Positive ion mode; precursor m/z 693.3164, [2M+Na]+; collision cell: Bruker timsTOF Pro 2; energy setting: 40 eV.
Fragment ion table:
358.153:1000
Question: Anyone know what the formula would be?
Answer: C20H21N3O2
Question: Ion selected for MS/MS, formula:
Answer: C40H42N6NaO4+
Question: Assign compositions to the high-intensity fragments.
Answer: 358.153 C20H21N3NaO2+
Question: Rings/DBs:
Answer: 12
